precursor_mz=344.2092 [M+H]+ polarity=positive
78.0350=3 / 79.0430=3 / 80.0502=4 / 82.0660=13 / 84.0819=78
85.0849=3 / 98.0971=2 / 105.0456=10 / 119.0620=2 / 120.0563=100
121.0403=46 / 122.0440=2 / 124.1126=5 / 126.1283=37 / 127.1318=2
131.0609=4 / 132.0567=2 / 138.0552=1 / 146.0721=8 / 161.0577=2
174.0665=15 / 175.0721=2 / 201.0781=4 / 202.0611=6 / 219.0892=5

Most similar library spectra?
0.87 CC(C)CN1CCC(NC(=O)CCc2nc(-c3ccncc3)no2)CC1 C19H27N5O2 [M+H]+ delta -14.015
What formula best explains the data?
C18H25N5O2
Note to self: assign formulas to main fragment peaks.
202.0611 C10H8N3O2+; 174.0665 C9H8N3O+; 146.0721 C8H8N3+; 126.1283 C8H16N+; 120.0563 C6H6N3+; 105.0456 C6H5N2+; 84.0819 C5H10N+; 82.0660 C5H8N+
Identify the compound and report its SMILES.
CC(C)N1CCC(NC(=O)CCc2nc(-c3ccncc3)no2)CC1
What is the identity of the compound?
N-[1-(propan-2-yl)piperidin-4-yl]-3-[3-(pyridin-4-yl)-1,2,4-oxadiazol-5-yl]propanamide
Instrument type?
Bruker timsTOF Pro 2
Which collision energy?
60 eV
Collision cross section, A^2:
181.0
